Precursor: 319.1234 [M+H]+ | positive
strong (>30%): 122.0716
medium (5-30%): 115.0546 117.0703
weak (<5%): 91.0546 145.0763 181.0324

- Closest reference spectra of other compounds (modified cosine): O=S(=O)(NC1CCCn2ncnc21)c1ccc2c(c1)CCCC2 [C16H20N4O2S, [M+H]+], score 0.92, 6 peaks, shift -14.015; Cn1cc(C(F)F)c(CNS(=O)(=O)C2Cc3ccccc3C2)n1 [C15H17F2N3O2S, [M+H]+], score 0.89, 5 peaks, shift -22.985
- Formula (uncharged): C15H18N4O2S
- Moieties: sulfonamide; benzene ring
- Structural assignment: O=S(=O)(NC1CCCn2ncnc21)c1ccc2c(c1)CCC2
- Instrument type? Bruker timsTOF Pro 2
- Energy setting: 40 eV
